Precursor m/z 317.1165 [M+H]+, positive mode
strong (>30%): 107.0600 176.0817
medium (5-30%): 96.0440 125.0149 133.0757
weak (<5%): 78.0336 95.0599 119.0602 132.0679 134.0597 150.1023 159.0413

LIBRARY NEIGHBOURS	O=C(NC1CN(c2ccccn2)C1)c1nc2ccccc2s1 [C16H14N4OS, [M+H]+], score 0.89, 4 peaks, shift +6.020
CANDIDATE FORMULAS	C16H17ClN4O (+0.4 ppm), C12H18FN4O3P (-2.6 ppm), C13H18ClFN4O2 (-3.2 ppm), C14H22ClN2O2P (-4.8 ppm); 28 CHNOPSFCl formulas within 5 ppm
FORMULA	C16H17ClN4O
FRAGMENTS	176.0817 C9H10N3O+; 133.0757 C8H9N2+; 107.0600 C6H7N2+
DIAGNOSTIC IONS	125.0149 = chlorobenzyl
SMILES	O=C(NCc1ccc(Cl)cc1)NC1CN(c2ccccn2)C1
INSTRUMENT	Orbitrap ID-X
COLLISION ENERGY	60% (normalized)
